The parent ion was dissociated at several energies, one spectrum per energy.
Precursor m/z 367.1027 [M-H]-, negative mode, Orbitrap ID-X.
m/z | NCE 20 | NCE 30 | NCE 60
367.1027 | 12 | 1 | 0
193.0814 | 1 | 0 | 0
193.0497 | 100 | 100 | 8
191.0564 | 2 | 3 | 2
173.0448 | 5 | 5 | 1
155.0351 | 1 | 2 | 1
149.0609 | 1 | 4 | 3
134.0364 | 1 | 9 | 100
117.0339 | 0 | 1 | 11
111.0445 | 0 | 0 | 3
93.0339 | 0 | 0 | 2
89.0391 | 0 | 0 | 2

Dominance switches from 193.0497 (C10H9O4-) to 134.0364 (C8H6O2-) across the collision energy range.
Formula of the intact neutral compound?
C17H20O9
Which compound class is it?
Alcohols and polyols
NPClassifier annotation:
Shikimates and Phenylpropanoids; Phenylpropanoids (C6-C3); Cinnamic acids and derivatives
So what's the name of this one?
3-Feruloylquinic acid
Candidate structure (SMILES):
COc1cc(C=CC(=O)OC2CC(O)(C(=O)O)CC(O)C2O)ccc1O
Organisms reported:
Coffea canephora, Artemisia annua, Prunus cerasus and others
